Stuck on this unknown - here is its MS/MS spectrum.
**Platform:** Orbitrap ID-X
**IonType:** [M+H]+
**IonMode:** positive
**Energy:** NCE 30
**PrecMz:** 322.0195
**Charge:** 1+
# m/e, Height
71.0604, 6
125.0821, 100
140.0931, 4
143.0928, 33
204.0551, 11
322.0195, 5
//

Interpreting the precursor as [M+H]+ gives M = 322.0195 - 1.0073, i.e. 321.0122 Da.
Accurate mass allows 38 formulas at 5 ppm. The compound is C9H12ClN5O2S2 (+0.4 ppm, 6 rings plus double bonds).
My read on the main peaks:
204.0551 C5H10N5O2S+, loss of C4H3ClS
140.0931 C5H10N5+, loss of C4H3ClO2S2
125.0821 C5H9N4+, loss of C4H4ClNO2S2
Annotation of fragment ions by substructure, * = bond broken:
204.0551 *S(=O)(=O)NCc1nc(N(C)C)n[nH]1
140.0931 *NCc1nc(N(C)C)n[nH]1
125.0821 *Cc1nc(N(C)C)n[nH]1
The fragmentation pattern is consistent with CN(C)c1n[nH]c(CNS(=O)(=O)c2sccc2Cl)n1, formula C9H12ClN5O2S2.
